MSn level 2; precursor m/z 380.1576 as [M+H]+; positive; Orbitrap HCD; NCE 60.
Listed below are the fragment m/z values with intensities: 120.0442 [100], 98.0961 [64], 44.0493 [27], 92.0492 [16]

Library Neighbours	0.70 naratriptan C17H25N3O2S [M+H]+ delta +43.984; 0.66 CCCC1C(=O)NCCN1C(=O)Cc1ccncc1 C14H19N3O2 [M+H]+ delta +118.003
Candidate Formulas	C16H24ClF6N (+0.5 ppm), C19H20F3N3O2 (-1.2 ppm), C15H27FN3O3PS (+2.2 ppm), C15H29Cl2F2NO3 (+2.8 ppm); 49 CHNOPSFCl formulas within 5 ppm
Formula	C19H20F3N3O2
Fragments	120.0442 C7H6NO+; 98.0961 C6H12N+; 92.0492 C6H6N+; 44.0493 C2H6N+
Smiles	C1CCC(COc2ncccc2C(F)(F)F)CN1C(=O)Cc1cccnc1
